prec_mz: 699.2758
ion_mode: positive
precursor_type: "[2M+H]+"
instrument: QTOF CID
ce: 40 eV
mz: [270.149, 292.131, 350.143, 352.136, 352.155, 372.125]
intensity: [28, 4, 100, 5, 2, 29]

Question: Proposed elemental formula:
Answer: C18H23NO4S
Question: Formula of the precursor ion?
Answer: C36H47N2O8S2+
Question: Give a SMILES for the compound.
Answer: Cc1cccc2oc(C(=O)NCC3(S(C)(=O)=O)CCCCC3)cc12
